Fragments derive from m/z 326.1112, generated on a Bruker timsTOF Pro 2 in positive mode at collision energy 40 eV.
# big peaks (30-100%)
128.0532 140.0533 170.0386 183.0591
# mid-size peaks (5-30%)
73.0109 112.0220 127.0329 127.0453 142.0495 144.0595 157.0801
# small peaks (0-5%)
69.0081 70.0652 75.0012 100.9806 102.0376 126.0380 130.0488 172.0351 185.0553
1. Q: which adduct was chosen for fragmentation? [M+H]+
2. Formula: C13H19N5OS2
3. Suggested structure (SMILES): CC(CNC(=O)Nc1nnc(CCC)s1)c1ncc(C)s1
4. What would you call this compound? 1-[2-(5-methyl-1,3-thiazol-2-yl)propyl]-3-(5-propyl-1,3,4-thiadiazol-2-yl)urea
